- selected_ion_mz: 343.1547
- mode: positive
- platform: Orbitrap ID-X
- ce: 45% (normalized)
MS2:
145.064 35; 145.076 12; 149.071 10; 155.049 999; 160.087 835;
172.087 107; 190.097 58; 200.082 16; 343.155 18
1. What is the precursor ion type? [M+H]+
2. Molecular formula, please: C21H18N4O
3. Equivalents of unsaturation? 15
4. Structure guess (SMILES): Cc1cc2ncc3c(n2n1)CCN(C(=O)c1cccc2ccccc12)C3
